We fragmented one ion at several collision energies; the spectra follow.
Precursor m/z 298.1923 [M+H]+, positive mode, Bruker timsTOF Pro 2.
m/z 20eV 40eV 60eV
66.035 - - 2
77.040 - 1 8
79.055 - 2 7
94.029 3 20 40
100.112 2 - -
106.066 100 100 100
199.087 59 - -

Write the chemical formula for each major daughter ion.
199.087 C12H11N2O+, 106.066 C7H8N+, 94.029 C5H4NO+
Assigned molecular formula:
C18H23N3O
Enter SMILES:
N1(Cc2ccc(NC(=O)c3cc[nH]c3)cc2)CCCCC1C
